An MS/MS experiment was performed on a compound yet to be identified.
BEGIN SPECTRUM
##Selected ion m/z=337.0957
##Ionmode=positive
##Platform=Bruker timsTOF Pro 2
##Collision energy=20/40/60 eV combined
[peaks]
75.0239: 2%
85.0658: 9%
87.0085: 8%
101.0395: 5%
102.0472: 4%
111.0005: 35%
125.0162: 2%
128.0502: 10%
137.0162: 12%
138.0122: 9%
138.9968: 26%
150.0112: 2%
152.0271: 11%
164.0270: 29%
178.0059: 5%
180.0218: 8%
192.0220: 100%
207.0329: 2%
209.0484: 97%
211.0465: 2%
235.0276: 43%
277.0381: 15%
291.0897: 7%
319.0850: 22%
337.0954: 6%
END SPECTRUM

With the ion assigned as [M+H]+, the free molecule has mass 337.0957 - 1.0073 = 336.0884.
formula_candidates=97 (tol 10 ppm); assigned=C16H17ClN2O4; error=+2.2 ppm; rdbe=9
The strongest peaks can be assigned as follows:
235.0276 C11H8ClN2O2+, loss of C5H10O2
209.0484 C10H10ClN2O+, loss of C6H8O3
192.0220 C10H7ClNO+, loss of C6H11NO3
164.0270 C9H7ClN+, loss of C7H11NO4
111.0005 C6H4Cl+, loss of C10H14N2O4
Q: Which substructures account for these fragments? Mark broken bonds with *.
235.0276 *C(=O)NCc1cc(-c2ccc(Cl)cc2)no1
209.0484 *NCc1cc(-c2ccc(Cl)cc2)no1
192.0220 *Cc1cc(-c2ccc(Cl)cc2)no1
111.0005 *c1ccc(Cl)cc1
Assigned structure CC(C)C(C(=O)O)C(=O)NCc1cc(-c2ccc(Cl)cc2)no1; molecular formula C16H17ClN2O4.
